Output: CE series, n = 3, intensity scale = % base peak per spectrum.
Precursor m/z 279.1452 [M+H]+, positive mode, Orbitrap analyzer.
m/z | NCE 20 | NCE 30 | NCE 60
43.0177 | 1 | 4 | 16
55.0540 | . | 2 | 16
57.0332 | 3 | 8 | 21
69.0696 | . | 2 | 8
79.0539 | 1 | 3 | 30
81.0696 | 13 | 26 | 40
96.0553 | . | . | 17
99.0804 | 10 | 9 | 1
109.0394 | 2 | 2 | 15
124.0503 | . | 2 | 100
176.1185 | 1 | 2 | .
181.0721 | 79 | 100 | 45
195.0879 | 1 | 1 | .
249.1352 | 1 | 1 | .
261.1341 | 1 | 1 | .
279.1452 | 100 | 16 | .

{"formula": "C13H18N4O3", "smiles": "C1(Cn2cnc3c2c(=O)n(C)c(=O)n3C)CCCOC1"}
